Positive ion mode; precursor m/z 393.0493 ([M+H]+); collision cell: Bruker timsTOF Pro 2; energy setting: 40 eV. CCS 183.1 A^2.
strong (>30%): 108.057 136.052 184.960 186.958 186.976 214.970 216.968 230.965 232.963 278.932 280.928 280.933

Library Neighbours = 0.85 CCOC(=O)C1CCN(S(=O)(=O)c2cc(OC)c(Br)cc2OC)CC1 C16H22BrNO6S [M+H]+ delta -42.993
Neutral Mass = 392.0405
Formula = C14H21BrN2O4S
Smiles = COc1cc(OC)c(S(=O)(=O)N2CCC(NC)CC2)cc1Br
